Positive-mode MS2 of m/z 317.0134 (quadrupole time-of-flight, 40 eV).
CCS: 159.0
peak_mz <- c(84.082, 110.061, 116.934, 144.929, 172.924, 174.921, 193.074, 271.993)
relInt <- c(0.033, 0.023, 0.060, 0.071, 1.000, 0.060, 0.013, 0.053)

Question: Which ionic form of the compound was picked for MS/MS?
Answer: [M+H]+
Question: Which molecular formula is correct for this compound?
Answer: C11H13BrN2O4
Question: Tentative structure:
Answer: NC(=O)C1(O)CCCN(C(=O)c2coc(Br)c2)C1
